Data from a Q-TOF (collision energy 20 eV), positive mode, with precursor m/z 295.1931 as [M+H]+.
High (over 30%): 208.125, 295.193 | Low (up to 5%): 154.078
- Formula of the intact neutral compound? C15H23FN4O
- Determine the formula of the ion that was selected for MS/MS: C15H24FN4O+
- Ring/double-bond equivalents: 6
- Does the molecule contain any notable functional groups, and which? tertiary amine, morpholine, pyrrolidine, pyrimidine, aryl fluoride
- Name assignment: 4-{[1-(6-ethyl-5-fluoropyrimidin-4-yl)pyrrolidin-2-yl]methyl}morpholine
- Please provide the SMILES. CCc1ncnc(N2CCCC2CN2CCOCC2)c1F
